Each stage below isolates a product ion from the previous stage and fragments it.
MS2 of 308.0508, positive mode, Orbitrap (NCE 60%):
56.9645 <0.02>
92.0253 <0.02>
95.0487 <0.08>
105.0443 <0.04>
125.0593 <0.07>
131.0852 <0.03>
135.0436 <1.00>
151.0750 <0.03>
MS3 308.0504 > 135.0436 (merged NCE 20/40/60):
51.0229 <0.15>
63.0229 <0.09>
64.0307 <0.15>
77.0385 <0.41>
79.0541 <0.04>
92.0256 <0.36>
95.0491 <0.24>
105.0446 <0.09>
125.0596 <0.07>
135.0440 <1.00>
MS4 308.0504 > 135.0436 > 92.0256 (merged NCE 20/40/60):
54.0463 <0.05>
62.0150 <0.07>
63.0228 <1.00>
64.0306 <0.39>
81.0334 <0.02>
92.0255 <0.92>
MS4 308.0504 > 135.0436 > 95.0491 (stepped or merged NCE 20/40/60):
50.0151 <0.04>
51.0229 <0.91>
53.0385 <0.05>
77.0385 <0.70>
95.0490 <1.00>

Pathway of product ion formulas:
C15H15ClNO2S+ -(C7H8ClNS)-> C8H7O2+ -(C2H3O)-> C6H4O+
C15H15ClNO2S+ -(C7H8ClNS)-> C8H7O2+ -(C2O)-> C6H7O+
1. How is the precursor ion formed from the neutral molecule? [M+H]+
2. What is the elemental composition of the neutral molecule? C15H14ClNO2S
3. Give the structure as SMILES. C(=O)(c1ccc(OC)cc1)N1CCc2sc(Cl)cc2C1
